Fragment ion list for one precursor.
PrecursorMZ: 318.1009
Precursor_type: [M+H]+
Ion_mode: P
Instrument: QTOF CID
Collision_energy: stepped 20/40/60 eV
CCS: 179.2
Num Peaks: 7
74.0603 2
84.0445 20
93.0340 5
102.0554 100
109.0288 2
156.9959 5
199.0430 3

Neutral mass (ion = [M+H]+): 318.1009 - 1.0073 = 317.0936 Da.
Of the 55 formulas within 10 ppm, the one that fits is C13H19NO6S (+1.0 ppm, RDBE 5).
What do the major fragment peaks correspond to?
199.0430 C9H11O3S+, loss of C4H9NO3
156.9959 C6H5O3S+, loss of C7H15NO3
102.0554 C4H8NO2+, loss of C9H12O4S
93.0340 C6H5O+, loss of C7H15NO5S
84.0445 C4H6NO+, loss of C9H14O5S
Substructures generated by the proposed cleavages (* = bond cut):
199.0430 *S(=O)(=O)c1ccc(OC(C)C)cc1
156.9959 *Oc1ccc(S(*)(=O)=O)cc1
93.0340 *Oc1ccc(*)cc1
Annotated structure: (2S,3S)-3-hydroxy-2-[4-(propan-2-yloxy)benzenesulfonamido]butanoic acid (C13H19NO6S), CC(C)Oc1ccc(S(=O)(=O)NC(C(=O)O)C(C)O)cc1
